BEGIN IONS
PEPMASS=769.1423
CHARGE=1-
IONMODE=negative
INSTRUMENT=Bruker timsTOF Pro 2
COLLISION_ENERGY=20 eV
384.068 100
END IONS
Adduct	[2M-H]-
Neutral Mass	385.0751
Formula	C17H20ClNO5S
